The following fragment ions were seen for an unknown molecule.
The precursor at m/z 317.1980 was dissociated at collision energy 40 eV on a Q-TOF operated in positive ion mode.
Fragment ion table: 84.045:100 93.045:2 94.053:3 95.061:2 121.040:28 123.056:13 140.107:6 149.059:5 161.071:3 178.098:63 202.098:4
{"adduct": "[M+H]+", "formula": "C17H24N4O2", "smiles": "C=CCNC(=O)c1ccc(NC2CC(=O)N(C(C)(C)C)C2)nc1"}
